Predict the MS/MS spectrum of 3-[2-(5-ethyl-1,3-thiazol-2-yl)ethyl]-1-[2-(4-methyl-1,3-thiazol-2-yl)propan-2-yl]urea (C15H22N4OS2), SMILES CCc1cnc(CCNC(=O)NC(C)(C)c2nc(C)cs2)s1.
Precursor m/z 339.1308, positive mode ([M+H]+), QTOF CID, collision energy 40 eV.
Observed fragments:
high [30-100%] at m/z 128.0535 [C6H10NS+],140.0533 [C7H10NS+],183.0593 [C8H11N2OS+].
mid [5-30%] at m/z 127.0459 [C6H9NS+],157.0801 [C7H13N2S+].
low [0-5%] at m/z 87.0273,125.0302 [C6H7NS+].
Collision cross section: 184.4
